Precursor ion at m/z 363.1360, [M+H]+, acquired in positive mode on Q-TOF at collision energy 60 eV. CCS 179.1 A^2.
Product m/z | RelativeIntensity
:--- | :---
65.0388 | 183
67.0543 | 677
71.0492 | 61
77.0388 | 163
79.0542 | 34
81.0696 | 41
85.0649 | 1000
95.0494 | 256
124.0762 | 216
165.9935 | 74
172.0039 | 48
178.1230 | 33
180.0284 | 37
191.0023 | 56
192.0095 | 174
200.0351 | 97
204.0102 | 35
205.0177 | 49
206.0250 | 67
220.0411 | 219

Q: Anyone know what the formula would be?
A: C16H21F3N2O2S
Q: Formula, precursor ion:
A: C16H22F3N2O2S+
Q: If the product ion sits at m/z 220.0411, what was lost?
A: C7H13NO2
Q: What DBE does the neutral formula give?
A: 6
Q: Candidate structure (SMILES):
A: COCCC1(C(=O)N2CCC(c3nc(C(F)(F)F)cs3)CC2)CC1
Q: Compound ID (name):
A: 1-[1-(2-methoxyethyl)cyclopropanecarbonyl]-4-[4-(trifluoromethyl)-1,3-thiazol-2-yl]piperidine
